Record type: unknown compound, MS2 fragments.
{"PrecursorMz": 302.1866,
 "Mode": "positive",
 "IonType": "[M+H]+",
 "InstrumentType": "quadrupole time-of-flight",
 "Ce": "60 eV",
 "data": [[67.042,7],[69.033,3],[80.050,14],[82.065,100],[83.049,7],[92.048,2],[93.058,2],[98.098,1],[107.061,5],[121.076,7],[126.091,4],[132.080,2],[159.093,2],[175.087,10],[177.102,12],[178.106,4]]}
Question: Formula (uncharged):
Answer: C17H23N3O2
Question: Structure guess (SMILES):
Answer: O=C(CC1CCNCC1)Nc1ccc(N2CCCC2=O)cc1
